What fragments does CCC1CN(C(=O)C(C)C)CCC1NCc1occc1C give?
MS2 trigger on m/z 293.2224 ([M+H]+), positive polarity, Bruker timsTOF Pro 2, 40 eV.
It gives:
112.112 / 100.0, 95.049 / 36.3, 97.065 / 10.2, 83.086 / 9.2, 112.076 / 8.2, 84.081 / 6.4, 67.055 / 4.5, 182.155 / 3.8, 145.040 / 3.6, 70.065 / 2.9, 65.039 / 2.2, 144.055 / 2.1
